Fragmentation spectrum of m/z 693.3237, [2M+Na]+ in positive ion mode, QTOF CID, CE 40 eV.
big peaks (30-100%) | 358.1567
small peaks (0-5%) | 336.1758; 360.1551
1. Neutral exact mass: 335.1667
2. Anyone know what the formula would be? C17H25N3O2S
